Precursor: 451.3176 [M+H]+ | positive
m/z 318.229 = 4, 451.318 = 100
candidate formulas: C26H38N6O (-0.9 ppm), C31H40F2 (+1.1 ppm), C23H47O6P (-1.6 ppm), C24H47ClO5 (-2.0 ppm), C20H43ClN6O3 (+4.0 ppm); 24 CHNOPSFCl formulas within 5 ppm
formula: C26H38N6O
precursor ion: C26H39N6O+
name: 3-{1-[6-(PROPYLAMINO)PYRIMIDIN-4-YL]PIPERIDIN-4-YL}-N-[2-(1,2,3,4-TETRAHYDROISOQUINOLIN-2-YL)ETHYL]PROPANAMIDE
smiles: CCCNc1cc(N2CCC(CCC(=O)NCCN3CCc4ccccc4C3)CC2)ncn1
instrument: Orbitrap ID-X
collision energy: 20% (normalized)
